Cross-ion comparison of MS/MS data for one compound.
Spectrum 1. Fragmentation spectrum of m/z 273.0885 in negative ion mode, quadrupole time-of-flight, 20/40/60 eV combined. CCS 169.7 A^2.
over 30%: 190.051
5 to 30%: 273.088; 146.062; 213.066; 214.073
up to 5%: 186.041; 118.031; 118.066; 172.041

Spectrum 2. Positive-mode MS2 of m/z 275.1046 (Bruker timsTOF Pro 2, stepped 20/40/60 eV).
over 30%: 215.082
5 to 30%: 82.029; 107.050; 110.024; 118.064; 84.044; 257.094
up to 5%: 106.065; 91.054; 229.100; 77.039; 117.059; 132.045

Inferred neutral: 274.0958 from 273.0885 as [M-H]-, 274.0973 from 275.1046 as [M+H]+
Top-ranked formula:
C14H14N2O4
Which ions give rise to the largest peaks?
from the [M+H]+ precursor, 215.082 C12H11N2O2+, 118.064 C8H8N+, 110.024 C5H4NO2+, 84.044 C4H6NO+, 82.029 C4H4NO+
Proposed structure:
Cc1cc(C(=O)Nc2ccc(CCC(=O)O)cc2)on1
